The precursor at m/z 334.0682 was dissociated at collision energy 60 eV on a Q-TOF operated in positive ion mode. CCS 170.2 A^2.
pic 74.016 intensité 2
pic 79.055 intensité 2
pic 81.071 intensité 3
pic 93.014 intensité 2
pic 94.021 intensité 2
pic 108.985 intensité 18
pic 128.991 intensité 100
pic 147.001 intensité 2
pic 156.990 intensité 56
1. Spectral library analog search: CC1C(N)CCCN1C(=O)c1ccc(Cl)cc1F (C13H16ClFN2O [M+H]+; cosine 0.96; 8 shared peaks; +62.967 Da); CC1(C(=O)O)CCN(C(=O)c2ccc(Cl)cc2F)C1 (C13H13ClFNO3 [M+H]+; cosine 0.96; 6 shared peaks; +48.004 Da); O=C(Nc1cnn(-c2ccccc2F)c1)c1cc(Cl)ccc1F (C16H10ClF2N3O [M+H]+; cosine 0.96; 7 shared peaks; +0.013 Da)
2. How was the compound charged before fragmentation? [M+H]+
3. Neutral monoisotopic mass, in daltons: 333.0602
4. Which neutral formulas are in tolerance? C10H18F2NO5PS (-0.6 ppm), C14H17ClFNO3S (+2.3 ppm), C9H17F2N3O4S2 (-5.8 ppm); 86 CHNOPSFCl formulas within 10 ppm
5. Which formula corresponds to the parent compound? C14H17ClFNO3S
6. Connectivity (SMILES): CS(=O)(=O)C1CCCCC1NC(=O)c1ccc(Cl)c(F)c1
